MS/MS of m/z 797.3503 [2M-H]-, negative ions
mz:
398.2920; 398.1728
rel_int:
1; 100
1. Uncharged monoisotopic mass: 399.1794
2. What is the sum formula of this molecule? C21H25N3O5
3. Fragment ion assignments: 398.1728 C21H24N3O5-
4. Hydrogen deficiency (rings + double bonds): 11
5. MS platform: Bruker timsTOF Pro 2
6. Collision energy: 40 eV
7. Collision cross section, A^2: 278.3
